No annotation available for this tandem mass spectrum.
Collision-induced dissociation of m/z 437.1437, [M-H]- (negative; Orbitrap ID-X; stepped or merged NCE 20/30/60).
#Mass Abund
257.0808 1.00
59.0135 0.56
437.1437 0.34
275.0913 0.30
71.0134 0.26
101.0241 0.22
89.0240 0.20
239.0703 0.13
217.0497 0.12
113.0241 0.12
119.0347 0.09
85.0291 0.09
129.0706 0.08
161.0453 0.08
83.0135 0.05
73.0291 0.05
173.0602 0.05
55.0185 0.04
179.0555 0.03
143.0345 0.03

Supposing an [M-H]- ion, M works out to 437.1437 + 1.0073 = 438.1510 Da.
Note: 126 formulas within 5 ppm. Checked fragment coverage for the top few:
C20H29F3O3S2 -0.1 ppm, 97%
C22H27FO6S -0.6 ppm, 100%
C18H18N10O4 -0.6 ppm, 100%
C20H21F3N4O4 -1.2 ppm, 100%
C21H26O10 -3.7 ppm, 100%
Fragment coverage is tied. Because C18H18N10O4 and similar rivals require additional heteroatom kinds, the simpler C21H26O10 is chosen (-3.7 ppm; RDBE 9).
Product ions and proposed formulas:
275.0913 C15H15O5-, loss of an anhydrohexose (C6H10O5)
257.0808 C15H13O4-, loss of a hexose (C6H12O6)
239.0703 C15H11O3-, loss of C6H14O7
101.0241 C4H5O3-, loss of C17H20O7
89.0240 C3H5O3-, loss of C18H20O7
71.0134 C3H3O2-, loss of C18H22O8
59.0135 C2H3O2-, loss of C19H22O8; acetate or sugar cross-ring ion
Fragment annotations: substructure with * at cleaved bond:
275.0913 *OC(C)(C)C1Cc2c(cc3oc(C)cc(=O)c3c2O)O1
257.0808 *C(C)(C)C1Cc2c(cc3oc(C)cc(=O)c3c2O)O1
239.0703 *c1c2c(cc3oc(C)cc(=O)c13)OC(C(*)(C)C)C2
101.0241 *C(O)C(O)C(*)CO
NPClassifier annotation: Polyketides / Chromanes
The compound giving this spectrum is Monnieriside g, C21H26O10, SMILES CC(C)(OC1OC(CO)C(O)C(O)C1O)C1Cc2c(cc3oc(C)cc(=O)c3c2O)O1.
